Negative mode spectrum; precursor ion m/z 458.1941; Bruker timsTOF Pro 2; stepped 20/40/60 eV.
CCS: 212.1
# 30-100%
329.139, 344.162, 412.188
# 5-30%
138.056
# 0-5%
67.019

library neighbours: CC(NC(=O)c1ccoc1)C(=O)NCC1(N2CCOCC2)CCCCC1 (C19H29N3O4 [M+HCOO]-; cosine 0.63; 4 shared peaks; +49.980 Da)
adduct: [M+HCOO]-
formula: C22H27N3O5
neutral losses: CH2O2 (formic acid from the adduct) to 412.188
smiles: CCOc1ccccc1C(=O)N1CCC(NC(=O)CN(C)C(=O)c2ccco2)CC1
